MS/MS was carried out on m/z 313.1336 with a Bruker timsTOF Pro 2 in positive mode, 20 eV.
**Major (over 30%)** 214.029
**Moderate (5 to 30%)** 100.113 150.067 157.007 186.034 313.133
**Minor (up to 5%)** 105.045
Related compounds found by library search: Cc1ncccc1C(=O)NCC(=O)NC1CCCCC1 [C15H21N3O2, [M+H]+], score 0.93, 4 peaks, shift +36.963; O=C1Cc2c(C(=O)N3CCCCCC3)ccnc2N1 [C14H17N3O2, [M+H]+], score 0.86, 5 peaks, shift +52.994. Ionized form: [M+H]+. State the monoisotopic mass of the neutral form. 312.1256. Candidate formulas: C13H20N4O3S (+2.3 ppm), C10H18F6N2O2 (-3.0 ppm), C19H21O2P (-5.1 ppm); 40 CHNOPSFCl formulas within 10 ppm. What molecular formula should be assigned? C13H20N4O3S. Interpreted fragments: 214.029 C7H8N3O3S+; 157.007 C5H5N2O2S+; 100.113 C6H14N+. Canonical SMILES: CC1CCCN(S(=O)(=O)NCC(=O)Nc2ccccn2)C1.
